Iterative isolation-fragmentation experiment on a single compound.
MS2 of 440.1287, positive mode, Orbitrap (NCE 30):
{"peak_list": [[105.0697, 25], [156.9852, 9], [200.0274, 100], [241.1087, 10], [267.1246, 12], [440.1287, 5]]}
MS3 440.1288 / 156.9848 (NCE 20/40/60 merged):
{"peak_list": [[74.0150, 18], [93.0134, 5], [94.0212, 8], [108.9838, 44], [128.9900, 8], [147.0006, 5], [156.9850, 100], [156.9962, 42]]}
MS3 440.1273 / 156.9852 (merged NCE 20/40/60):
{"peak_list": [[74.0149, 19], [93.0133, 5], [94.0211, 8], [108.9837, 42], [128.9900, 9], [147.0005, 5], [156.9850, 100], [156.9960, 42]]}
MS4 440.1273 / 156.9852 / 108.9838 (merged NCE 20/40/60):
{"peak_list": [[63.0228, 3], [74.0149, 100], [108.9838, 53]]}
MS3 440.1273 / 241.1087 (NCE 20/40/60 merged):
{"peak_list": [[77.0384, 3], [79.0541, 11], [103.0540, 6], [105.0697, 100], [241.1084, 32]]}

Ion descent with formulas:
C22H20ClFN5O2+, minus C15H17N5O gives C7H3ClFO+, minus CHFO gives C6H2Cl+
C22H20ClFN5O2+, minus C9H7ClFNO gives C13H13N4O+
Q: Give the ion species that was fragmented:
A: [M+H]+
Q: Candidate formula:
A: C22H19ClFN5O2
Q: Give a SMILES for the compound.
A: Cc1cccc(Cn2cnc3c(cnn3CCNC(=O)c3c(F)cccc3Cl)c2=O)c1
